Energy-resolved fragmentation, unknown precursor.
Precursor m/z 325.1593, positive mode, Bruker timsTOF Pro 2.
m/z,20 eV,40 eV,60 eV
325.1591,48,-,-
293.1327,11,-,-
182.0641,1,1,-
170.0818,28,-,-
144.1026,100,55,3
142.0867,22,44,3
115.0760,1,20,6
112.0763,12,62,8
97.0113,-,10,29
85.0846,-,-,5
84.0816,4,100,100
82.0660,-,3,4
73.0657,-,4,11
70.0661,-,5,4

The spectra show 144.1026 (C7H14NO2+) as the strongest signal at low energy, with 84.0816 (C5H10N+) taking its place at high energy.
1. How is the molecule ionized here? [M+H]+
2. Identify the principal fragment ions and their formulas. 293.1327 C15H21N2O2S+, 170.0818 C8H12NO3+, 144.1026 C7H14NO2+, 142.0867 C7H12NO2+, 115.0760 C6H11O2+, 112.0763 C6H10NO+, 97.0113 C5H5S+, 84.0816 C5H10N+
3. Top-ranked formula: C16H24N2O3S
4. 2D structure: c1(CC(C)CNC(=O)N2CCCC(C(=O)OC)C2)cccs1
